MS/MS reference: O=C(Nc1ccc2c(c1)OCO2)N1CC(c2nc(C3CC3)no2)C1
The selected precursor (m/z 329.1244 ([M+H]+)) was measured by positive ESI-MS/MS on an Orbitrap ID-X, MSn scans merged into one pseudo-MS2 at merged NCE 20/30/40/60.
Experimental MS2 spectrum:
**s > 30 %** 55.0177	95.0601	137.0708	164.0341	166.0975	329.1246
**m 5–30 %** 41.0386	83.0601	106.0286	136.0391	210.0877
